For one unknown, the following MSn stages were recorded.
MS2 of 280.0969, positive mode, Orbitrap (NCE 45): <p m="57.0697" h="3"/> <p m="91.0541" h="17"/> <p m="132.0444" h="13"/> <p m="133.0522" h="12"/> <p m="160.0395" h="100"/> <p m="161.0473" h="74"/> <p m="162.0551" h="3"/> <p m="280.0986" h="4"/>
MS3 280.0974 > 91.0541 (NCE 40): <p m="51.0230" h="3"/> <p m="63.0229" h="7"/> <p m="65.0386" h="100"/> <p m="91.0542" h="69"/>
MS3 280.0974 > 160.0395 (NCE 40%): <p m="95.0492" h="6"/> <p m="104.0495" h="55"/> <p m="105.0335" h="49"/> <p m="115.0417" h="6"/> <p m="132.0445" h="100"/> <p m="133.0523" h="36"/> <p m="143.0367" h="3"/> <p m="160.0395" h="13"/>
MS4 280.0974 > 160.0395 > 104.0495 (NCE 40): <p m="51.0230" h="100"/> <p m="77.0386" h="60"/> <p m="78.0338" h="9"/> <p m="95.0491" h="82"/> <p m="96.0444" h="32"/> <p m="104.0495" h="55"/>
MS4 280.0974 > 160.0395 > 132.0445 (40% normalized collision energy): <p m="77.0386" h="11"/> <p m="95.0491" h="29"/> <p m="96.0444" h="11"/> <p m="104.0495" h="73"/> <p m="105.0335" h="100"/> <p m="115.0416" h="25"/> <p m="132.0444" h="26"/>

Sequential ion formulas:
C17H14NO3+ -(C10H7NO3)-> C7H7+
C17H14NO3+ -(C8H8O)-> C9H6NO2+ -(C2O2)-> C7H6N+
C17H14NO3+ -(C8H8O)-> C9H6NO2+ -(CO)-> C8H6NO+
adduct: [M+H]+
formula: C17H13NO3
smiles: O=C(COc1cccc2c(=O)[nH]ccc12)c1ccccc1
